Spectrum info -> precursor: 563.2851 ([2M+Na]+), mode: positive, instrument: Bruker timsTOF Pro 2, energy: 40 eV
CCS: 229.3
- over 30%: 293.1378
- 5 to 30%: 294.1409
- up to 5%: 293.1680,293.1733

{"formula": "C15H18N4O", "precursor_ion": "C30H36N8NaO2+"}
